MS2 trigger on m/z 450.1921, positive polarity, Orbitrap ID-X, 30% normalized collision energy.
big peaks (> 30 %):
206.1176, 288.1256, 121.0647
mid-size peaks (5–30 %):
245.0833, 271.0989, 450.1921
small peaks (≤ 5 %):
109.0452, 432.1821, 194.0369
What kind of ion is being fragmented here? [M+H]+
What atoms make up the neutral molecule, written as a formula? C24H24FN5O3
What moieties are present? amide, methoxy, benzene ring, pyrazole, pyrimidine, aryl fluoride
Best-matching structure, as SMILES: COc1ccc(CCC(=O)NCCn2ncc3c(=O)n(Cc4ccccc4F)cnc32)cc1
